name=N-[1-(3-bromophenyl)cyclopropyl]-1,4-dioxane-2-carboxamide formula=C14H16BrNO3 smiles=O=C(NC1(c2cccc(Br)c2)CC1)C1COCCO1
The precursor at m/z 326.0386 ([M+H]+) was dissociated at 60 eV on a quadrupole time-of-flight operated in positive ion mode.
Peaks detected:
m/z (Th) = 116.063, 115.054, 132.081, 133.088, 87.044, 198.983, 118.066, 117.056, 91.055, 214.004, 212.009, 181.963, 214.001, 104.050
norm. int. = 100, 80, 43, 32, 17, 14, 12, 12, 12, 10, 7, 6, 3, 3
annotation = C9H8+, C9H7+, C9H10N+, C9H11N+, C4H7O2+, -, C8H8N+, C5H9O3+, -, -, C9H11BrN+, C7H5BrN+, -, C7H6N+
CCS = 166.2
